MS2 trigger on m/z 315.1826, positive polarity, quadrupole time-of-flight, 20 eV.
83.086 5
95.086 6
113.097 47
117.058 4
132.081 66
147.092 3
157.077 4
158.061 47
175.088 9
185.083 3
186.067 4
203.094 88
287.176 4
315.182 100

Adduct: [M+H]+
Formula: C17H22N4O2
Precursor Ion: C17H23N4O2+
Fragments: 203.094 C10H11N4O+; 186.067 C10H8N3O+; 113.097 C7H13O+; 95.086 C7H11+; 83.086 C6H11+
Smiles: CCCC1(NC(=O)c2cn(-c3ccc(C)cc3)nn2)CCOC1
